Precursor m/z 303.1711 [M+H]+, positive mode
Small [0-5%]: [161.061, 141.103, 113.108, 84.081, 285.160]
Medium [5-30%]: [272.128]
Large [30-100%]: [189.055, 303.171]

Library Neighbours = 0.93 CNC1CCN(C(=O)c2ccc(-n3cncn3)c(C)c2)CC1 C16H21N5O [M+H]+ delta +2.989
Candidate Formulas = C10H22N8OS (+0.3 ppm), C9H24ClFN6O2 (+1.6 ppm), C17H22N2O3 (+2.6 ppm), C15H27O4P (-2.9 ppm); 21 CHNOPSFCl formulas within 10 ppm
Formula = C17H22N2O3
Groups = amide, methoxy, secondary amine, benzene ring, piperidine
Smiles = CNC1CCCN(C(=O)C2=Cc3cc(OC)ccc3OC2)C1
Instrument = Bruker timsTOF Pro 2
Collision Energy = 20 eV
Ccs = 178.1
